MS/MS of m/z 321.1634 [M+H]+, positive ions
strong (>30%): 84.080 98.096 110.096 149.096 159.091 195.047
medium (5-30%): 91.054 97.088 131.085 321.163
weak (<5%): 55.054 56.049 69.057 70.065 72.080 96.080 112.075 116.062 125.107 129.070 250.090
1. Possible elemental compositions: C17H24N2O2S (+0.9 ppm), C15H26FO4P (+2.7 ppm), C12H24F4N2OS (+4.9 ppm); 17 CHNOPSFCl formulas within 5 ppm
2. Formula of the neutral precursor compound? C17H24N2O2S
3. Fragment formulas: 195.047 C10H11O2S+; 131.085 C10H11+; 110.096 C7H12N+; 98.096 C6H12N+; 84.080 C5H10N+
4. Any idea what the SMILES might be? O=S(=O)(c1ccc2c(c1)CCCC2)N1CC(N2CCCC2)C1
5. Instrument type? Orbitrap ID-X
6. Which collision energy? 45% (normalized)
